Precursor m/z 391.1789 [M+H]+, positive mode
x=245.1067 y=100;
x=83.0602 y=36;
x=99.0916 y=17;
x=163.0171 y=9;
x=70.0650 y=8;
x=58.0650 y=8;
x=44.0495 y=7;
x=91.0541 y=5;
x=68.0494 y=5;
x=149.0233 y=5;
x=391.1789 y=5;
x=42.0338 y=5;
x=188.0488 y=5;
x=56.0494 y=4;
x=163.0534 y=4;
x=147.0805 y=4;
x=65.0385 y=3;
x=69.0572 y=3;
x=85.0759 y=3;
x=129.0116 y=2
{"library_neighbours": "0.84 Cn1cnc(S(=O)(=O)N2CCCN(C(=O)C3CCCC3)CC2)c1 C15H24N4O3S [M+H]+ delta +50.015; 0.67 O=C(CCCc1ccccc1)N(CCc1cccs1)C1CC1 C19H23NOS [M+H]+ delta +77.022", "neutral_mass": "390.1726", "formula": "C19H26N4O3S", "precursor_ion": "C19H27N4O3S+", "fragments": "245.1067 C9H17N4O2S+; 99.0916 C5H11N2+; 83.0602 C4H7N2+", "rdbe": "9", "groups": "amide, sulfonamide, benzene ring, imidazole", "smiles": "Cn1cnc(S(=O)(=O)N2CCCN(C(=O)CCCc3ccccc3)CC2)c1", "instrument": "Orbitrap ID-X, MSn scans merged into one pseudo-MS2", "collision_energy": "stepped or merged NCE 20/30/40/60"}
